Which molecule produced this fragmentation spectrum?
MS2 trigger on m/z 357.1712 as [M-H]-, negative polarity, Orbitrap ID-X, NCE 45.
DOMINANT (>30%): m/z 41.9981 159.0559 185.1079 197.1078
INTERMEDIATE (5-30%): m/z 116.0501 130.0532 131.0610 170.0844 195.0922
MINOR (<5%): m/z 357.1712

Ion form [M-H]-; neutral M computed as 357.1712 + 1.0073 = 358.1785.
28 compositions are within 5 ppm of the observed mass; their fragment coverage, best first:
C12H20F2N10O -1.4 ppm, 100%
C22H22N4O -2.5 ppm, 100%
C9H21F3N10O2 -4.5 ppm, 83%
C14H26N6O3S -0.7 ppm, 71%
C15H27N4O4P +4.1 ppm, 71%
Equal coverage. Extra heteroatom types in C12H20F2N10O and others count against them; C22H22N4O stands (-2.5 ppm, RDBE 14).
Sub-formulas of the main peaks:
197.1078 C13H13N2-, loss of C9H8N2O
195.0922 C13H11N2-, loss of C9H10N2O
185.1079 C12H13N2-, loss of C10H8N2O
159.0559 C9H7N2O-, loss of C13H14N2
130.0532 C8H6N2-, loss of C14H15N2O
116.0501 C8H6N-, loss of C14H15N3O
41.9981 CNO-, loss of C21H21N3; cyanate
Fragment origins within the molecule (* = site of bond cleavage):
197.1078 *CCC(CC*)Cc1nc2ccccc2[nH]1
159.0559 *N(*)C(=O)c1ccc(C#N)cc1C
130.0532 *Cc1nc2ccccc2[nH]1
116.0501 *c1ccc(C#N)cc1C
Confirmed: Cc1cc(C#N)ccc1C(=O)N1CCC(Cc2nc3ccccc3[nH]2)CC1 (C22H22N4O).
